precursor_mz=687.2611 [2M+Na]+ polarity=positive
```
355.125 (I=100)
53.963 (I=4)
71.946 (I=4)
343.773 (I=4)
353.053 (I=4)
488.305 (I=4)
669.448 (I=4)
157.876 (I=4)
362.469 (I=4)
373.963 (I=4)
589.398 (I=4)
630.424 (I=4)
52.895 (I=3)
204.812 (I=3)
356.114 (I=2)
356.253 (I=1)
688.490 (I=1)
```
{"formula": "C15H19F3N2O3", "instrument": "Bruker timsTOF Pro 2", "collision_energy": "20/40/60 eV combined", "ccs": "276.4"}
